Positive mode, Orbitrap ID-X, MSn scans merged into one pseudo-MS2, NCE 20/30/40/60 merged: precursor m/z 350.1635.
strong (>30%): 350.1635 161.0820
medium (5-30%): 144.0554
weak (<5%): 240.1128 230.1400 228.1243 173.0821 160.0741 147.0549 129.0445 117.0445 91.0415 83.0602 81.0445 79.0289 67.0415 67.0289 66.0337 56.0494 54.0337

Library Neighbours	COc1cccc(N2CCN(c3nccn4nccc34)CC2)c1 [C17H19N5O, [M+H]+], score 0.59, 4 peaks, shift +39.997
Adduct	[M+H]+
Neutral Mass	349.1572
Formula	C16H23N5O2S
Smiles	CCCCS(=O)(=O)N1CCN(c2ccc(-n3cccc3)nn2)CC1
